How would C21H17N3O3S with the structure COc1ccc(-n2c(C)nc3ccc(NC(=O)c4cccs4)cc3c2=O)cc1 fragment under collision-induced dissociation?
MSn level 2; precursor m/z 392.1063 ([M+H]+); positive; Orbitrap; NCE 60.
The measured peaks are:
392.1060 10
377.0825 3
349.0877 2
348.0802 2
322.0643 3
308.1032 8
283.1077 5
281.1161 3
148.0753 100
135.0550 4
125.0593 3
110.9896 21
105.0444 2
95.0488 5
